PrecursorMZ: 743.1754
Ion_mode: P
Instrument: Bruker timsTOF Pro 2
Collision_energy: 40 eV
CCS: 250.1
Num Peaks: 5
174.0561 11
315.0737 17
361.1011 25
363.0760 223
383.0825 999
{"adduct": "[2M+Na]+", "formula": "C18H14F2N2O4", "groups": "amide, imide, benzene ring", "smiles": "c1c(NC(=O)CN2C(=O)c3ccc(C)cc3C2=O)cccc1OC(F)F", "name": "N-[3-(difluoromethoxy)phenyl]-2-(5-methyl-1,3-dioxo-2,3-dihydro-1H-isoindol-2-yl)acetamide"}
